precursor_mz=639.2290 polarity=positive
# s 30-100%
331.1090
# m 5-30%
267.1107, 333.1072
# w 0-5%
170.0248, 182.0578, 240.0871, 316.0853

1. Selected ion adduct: [2M+Na]+
2. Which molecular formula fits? C15H20N2O3S
3. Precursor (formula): C30H40N4NaO6S2+
4. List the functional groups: urea; benzene ring; furan
5. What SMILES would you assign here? CN(Cc1cc2ccccc2o1)C(=O)NCCCS(C)=O
6. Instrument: Bruker timsTOF Pro 2
7. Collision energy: stepped 20/40/60 eV
8. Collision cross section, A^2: 238.5
